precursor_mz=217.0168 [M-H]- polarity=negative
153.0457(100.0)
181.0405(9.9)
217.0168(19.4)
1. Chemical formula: C11H7ClN2O
2. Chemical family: Indoles and derivatives / Indoles
3. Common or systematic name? Streptochlorin
4. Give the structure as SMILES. o1cnc(Cl)c1-c1c[nH]c2ccccc12
5. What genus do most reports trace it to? Actinoalloteichus
6. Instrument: Orbitrap ID-X
7. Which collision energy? stepped or merged NCE 15/20/60
